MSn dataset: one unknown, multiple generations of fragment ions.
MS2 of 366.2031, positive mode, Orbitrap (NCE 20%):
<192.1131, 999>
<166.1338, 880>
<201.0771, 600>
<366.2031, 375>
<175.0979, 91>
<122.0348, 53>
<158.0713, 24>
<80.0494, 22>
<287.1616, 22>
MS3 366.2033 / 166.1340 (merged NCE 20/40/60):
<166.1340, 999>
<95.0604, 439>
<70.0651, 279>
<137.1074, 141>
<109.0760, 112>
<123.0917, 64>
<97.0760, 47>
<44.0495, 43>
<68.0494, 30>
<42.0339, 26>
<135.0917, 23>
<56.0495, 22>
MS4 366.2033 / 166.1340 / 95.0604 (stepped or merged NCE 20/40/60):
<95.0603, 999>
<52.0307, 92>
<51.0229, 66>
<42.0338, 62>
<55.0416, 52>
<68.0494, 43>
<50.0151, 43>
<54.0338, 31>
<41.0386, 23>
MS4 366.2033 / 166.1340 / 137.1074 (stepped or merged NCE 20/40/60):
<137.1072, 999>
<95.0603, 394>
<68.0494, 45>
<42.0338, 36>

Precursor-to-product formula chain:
C19H24N7O+, minus C10H8N4O gives C9H16N3+, minus C4H9N gives C5H7N2+
C19H24N7O+, minus C10H8N4O gives C9H16N3+, minus CH3N gives C8H13N2+
Question: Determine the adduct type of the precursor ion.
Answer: [M+H]+
Question: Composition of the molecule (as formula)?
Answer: C19H23N7O
Question: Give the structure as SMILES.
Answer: Cn1nccc1C1CCCN(C(=O)Nc2ccn(Cc3ccncc3)n2)C1
